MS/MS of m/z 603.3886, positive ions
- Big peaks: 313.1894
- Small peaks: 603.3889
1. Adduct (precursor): [2M+Na]+
2. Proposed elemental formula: C17H26N2O2
3. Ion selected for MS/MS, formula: C34H52N4NaO4+
4. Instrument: Bruker timsTOF Pro 2
5. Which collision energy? 20 eV
6. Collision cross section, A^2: 252.2
